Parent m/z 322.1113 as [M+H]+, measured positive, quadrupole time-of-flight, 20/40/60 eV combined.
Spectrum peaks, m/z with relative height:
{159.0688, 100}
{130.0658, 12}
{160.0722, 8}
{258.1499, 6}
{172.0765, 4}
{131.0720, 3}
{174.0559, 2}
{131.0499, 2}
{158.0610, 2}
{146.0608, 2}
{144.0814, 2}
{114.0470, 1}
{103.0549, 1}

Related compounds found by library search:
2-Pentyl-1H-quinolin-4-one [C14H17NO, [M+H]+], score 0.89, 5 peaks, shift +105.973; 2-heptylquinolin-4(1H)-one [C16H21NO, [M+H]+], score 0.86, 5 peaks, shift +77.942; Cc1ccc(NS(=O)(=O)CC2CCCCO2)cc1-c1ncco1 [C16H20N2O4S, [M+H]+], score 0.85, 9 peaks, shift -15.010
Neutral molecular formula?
C16H19NO4S
Calculated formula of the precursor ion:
C16H20NO4S+
Functional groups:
phenol; aniline nitrogen; sulfonamide; benzene ring
Any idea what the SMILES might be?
O=S(=O)(CC1CCCCO1)Nc1cccc2cccc(O)c12
Exam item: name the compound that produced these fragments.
N-(8-hydroxynaphthalen-1-yl)-1-(oxan-2-yl)methanesulfonamide
